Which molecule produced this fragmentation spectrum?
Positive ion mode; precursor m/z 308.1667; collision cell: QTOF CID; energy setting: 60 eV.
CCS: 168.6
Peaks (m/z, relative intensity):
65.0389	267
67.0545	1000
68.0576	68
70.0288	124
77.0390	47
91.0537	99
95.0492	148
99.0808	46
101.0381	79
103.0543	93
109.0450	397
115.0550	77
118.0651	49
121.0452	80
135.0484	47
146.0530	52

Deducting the [M+H]+ adduct from the precursor gives 308.1667 - 1.0073 = 307.1594 Da.
formula_candidates=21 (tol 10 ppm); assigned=C17H22FNO3; error=+3.4 ppm; rdbe=7
Going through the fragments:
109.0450 C7H6F+, loss of C10H17NO3; fluorobenzyl
103.0543 C8H7+, loss of C9H16FNO3
95.0492 C6H7O+, loss of C11H16FNO2
91.0537 C7H7+, loss of C10H16FNO3; benzyl/tropylium
70.0288 C3H4NO+, loss of C14H19FO2
67.0545 C5H7+, loss of C12H16FNO3
65.0389 C5H5+, loss of C12H18FNO3
Matched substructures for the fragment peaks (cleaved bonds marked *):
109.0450 *C(*)c1ccccc1F
95.0492 *CC1(C(*)=O)CCC1
67.0545 *CC1(*)CCC1
65.0389 *CC1(*)CCC1
Compound: COCC1(C(=O)N2CCOC(c3ccccc3F)C2)CCC1; Formula: C17H22FNO3
